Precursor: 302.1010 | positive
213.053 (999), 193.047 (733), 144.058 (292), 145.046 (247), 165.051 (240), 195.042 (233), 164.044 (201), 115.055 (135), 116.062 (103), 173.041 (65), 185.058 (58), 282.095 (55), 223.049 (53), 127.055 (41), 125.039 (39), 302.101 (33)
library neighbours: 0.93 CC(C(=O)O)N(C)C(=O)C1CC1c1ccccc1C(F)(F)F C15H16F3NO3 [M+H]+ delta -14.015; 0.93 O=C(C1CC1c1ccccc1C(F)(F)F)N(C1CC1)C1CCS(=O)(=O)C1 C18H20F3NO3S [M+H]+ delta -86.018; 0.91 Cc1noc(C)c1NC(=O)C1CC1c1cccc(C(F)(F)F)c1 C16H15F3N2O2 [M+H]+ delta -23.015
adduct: [M+H]+
formula: C14H14F3NO3
smiles: CN(CC(=O)O)C(=O)C1CC1c1ccccc1C(F)(F)F
instrument: Bruker timsTOF Pro 2
collision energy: stepped 20/40/60 eV
ccs: 159.5
